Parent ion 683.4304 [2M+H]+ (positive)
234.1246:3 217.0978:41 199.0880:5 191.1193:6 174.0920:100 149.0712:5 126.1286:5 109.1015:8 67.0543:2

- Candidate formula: C20H27N3O2
- Major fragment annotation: 217.0978 C12H13N2O2+, 199.0880 C12H11N2O+, 191.1193 C11H15N2O+, 174.0920 C11H12NO+, 109.1015 C8H13+
- What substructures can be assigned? amide; urea; benzene ring
- Structure, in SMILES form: C1(CCNC(=O)NCc2cccc(NC(=O)C3CC3)c2)=CCCCC1
- Instrument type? Bruker timsTOF Pro 2
- Which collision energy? 60 eV
- Collision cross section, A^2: 260.7
